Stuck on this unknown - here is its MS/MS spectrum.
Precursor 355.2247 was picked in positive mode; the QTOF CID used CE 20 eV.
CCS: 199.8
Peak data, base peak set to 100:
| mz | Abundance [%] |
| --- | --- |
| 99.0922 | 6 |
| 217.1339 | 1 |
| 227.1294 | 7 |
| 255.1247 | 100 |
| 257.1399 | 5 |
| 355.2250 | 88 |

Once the [M+H]+ adduct is accounted for, M = 355.2247 - 1.0073 = 354.2174 Da.
Against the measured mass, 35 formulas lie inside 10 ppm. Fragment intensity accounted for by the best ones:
C19H26N6O +1.7 ppm, 100%
C15H31FN2O6 +2.3 ppm, 99%
C18H30N2O5 +5.5 ppm, 99%
C19H31FN2OS +9.3 ppm, 100%
Coverage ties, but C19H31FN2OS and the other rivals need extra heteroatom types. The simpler C19H26N6O is right (+1.7 ppm; RDBE 10).
Here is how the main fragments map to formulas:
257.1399 C14H17N4O+, loss of C5H10N2
255.1247 C14H15N4O+, loss of C5H12N2
227.1294 C13H15N4+, loss of C6H12N2O
99.0922 C5H11N2+, loss of C14H16N4O
Structural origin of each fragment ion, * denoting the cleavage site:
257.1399 *Cc1ccc(C(=O)Nc2nnc(C3CC3)n2C)cc1
255.1247 *Cc1ccc(C(=O)Nc2nnc(C3CC3)n2C)cc1
99.0922 *N1CCN(C)CC1
This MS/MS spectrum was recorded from CN1CCN(Cc2ccc(C(=O)Nc3nnc(C4CC4)n3C)cc2)CC1, which has the formula C19H26N6O.
